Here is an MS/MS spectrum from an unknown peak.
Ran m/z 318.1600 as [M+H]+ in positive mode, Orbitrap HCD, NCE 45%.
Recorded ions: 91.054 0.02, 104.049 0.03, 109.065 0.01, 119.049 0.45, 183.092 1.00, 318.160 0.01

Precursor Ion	C20H20N3O+
Formula	C20H19N3O
Rdbe	13
Name	2-methyl-N-(2-(2-phenylpyrimidin-5-yl)ethyl)benzamide
Smiles	Cc1ccccc1C(=O)NCCc1cnc(-c2ccccc2)nc1
